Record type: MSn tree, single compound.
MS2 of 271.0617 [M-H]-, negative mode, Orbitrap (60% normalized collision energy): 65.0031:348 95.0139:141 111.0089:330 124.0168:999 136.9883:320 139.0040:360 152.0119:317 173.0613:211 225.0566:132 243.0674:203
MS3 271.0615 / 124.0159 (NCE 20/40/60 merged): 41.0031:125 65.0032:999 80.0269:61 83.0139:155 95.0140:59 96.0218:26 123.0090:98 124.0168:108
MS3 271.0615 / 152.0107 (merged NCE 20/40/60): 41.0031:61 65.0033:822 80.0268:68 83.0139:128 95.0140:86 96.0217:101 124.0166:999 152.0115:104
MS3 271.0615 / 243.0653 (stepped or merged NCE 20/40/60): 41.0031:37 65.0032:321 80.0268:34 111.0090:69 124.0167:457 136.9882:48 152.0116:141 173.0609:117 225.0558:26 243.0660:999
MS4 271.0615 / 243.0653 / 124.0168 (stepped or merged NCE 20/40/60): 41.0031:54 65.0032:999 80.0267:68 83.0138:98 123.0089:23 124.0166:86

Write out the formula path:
C15H11O5-, minus C9H7O2 gives C6H4O3-
C15H11O5-, minus C8H7O gives C7H4O4-
C15H11O5-, minus CO gives C14H11O4-, minus C8H7O gives C6H4O3-
Q: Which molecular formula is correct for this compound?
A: C15H12O5
Q: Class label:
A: Phenylpropanoids and polyketides > Flavonoids
Q: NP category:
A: Shikimates and Phenylpropanoids > Flavonoids
Q: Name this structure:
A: (2S)-dihydrobaicalein
Q: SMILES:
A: O=C1CC(c2ccccc2)Oc2cc(O)c(O)c(O)c21
Q: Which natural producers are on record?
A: Scutellaria scandens, Scutellaria galericulata
